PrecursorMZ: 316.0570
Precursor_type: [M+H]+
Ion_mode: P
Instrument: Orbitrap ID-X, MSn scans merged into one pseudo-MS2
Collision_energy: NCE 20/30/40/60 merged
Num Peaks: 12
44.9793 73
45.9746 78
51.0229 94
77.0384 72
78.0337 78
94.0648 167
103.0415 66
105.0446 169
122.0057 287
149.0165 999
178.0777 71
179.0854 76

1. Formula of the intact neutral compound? C15H13N3OS2
2. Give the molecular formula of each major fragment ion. 149.0165 C7H5N2S+; 103.0415 C7H5N+; 94.0648 C6H8N+; 77.0384 C6H5+; 44.9793 CHS+
3. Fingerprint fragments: 77.0384 = phenyl
4. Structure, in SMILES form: O=C(CSCc1ccc2nsnc2c1)Nc1ccccc1
